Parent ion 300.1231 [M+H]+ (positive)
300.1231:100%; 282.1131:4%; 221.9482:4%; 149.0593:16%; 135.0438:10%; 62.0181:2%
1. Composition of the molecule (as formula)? C17H17NO4
2. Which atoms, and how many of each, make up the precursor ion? C17H18NO4+
3. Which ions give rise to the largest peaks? 282.1131 C17H16NO3+, 149.0593 C9H9O2+, 135.0438 C8H7O2+
4. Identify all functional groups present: carboxylic acid; amide; benzene ring
5. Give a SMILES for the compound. CCOc1ccc(C(=O)NCc2cccc(C(=O)O)c2)cc1
6. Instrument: Orbitrap ID-X
7. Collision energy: NCE 20%
